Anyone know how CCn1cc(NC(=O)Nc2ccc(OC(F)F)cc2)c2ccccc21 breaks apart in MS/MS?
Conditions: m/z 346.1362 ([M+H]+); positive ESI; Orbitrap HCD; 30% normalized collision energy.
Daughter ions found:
strong (>30%): 160.0567 161.1072
medium (5-30%): 159.0916 187.0865
weak (<5%): 132.0682 346.1358
